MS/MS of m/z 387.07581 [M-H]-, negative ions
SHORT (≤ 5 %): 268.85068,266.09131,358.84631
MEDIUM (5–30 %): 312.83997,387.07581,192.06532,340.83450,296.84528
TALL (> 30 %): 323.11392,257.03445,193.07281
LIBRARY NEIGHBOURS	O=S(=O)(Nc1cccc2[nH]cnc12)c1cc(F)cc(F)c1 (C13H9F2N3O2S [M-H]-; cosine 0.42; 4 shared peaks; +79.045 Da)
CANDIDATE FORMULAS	C11H17N8O4PS (-0.1 ppm), C17H16N4O5S (-2.7 ppm), C10H21N4O8PS (+3.4 ppm); 93 CHNOPSFCl formulas within 5 ppm
FORMULA	C17H16N4O5S
FRAGMENTS	257.03445 C8H9N4O4S-; 193.07281 C8H9N4O2-; 192.06532 C8H8N4O2-
RDBE	12
SMILES	Cn1c(=O)c2c(nc(S(C)(=O)=O)n2C)n(CC#Cc2cccc(O)c2)c1=O
INSTRUMENT	Orbitrap ID-X
COLLISION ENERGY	NCE 20%
